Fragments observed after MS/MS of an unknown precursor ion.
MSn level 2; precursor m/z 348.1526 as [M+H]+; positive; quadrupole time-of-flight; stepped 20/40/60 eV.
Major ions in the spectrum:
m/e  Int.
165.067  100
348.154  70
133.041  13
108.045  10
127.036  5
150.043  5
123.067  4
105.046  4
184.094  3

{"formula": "C18H19F2N3O2", "smiles": "COc1ccc(CNC(=O)N(Cc2ccc(F)cc2F)C2CC2)cn1"}
